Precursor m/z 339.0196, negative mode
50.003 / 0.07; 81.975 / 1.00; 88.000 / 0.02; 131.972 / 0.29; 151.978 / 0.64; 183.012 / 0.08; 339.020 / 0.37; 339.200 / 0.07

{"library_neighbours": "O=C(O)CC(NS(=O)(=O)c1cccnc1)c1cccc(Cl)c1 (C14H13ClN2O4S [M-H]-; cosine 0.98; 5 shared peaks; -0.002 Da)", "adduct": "[M-H]-", "neutral_mass": "340.0276", "formula": "C10H11F3N4O2S2", "precursor_ion": "C10H10F3N4O2S2-", "rdbe": "6", "smiles": "Cc1cnn(C)c1S(=O)(=O)NCc1nc(C(F)(F)F)cs1", "instrument": "Orbitrap ID-X", "collision_energy": "NCE 20/30/45/60 merged"}
